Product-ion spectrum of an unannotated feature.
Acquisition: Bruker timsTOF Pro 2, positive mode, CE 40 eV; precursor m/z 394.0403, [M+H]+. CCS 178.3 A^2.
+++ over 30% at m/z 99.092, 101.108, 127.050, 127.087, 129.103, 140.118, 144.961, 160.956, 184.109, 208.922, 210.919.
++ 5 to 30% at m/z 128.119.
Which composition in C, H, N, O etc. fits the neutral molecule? C14H17Cl2N3O4S
Which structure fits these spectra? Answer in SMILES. C(=O)(CNS(=O)(=O)c1c(Cl)cccc1Cl)N1CCCN(C)C(=O)C1
